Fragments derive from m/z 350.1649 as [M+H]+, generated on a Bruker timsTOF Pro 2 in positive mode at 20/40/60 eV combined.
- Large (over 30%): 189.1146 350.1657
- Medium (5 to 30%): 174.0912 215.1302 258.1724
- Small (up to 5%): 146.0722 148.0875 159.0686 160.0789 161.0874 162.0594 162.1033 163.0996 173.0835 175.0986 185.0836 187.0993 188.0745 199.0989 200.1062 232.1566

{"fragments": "258.1724 C14H20N5+; 215.1302 C12H15N4+; 189.1146 C10H13N4+", "formula": "C16H23N5O2S", "smiles": "CCc1c[nH]c2ncnc(N3CCN(C4CCS(=O)(=O)C4)CC3)c12", "name": "3-(4-{5-ethyl-7H-pyrrolo[2,3-d]pyrimidin-4-yl}piperazin-1-yl)-1lambda6-thiolane-1,1-dione"}
